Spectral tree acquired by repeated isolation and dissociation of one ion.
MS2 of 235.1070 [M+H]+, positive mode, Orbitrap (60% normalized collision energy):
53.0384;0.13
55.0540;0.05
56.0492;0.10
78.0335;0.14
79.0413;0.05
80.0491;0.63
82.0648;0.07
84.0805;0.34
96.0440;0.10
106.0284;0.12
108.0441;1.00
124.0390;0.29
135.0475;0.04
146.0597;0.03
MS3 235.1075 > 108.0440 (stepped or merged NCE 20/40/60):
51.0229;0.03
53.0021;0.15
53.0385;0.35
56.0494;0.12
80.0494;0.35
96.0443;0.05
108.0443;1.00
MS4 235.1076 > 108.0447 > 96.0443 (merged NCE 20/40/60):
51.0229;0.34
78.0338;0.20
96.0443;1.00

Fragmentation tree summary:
C12H15N2O3+ -(C6H9NO2)-> C6H6NO+ -(C)-> C5H6NO+
FORMULA: C12H14N2O3
SMILES: O=C(O)C1CCCCN1C(=O)c1cccnc1
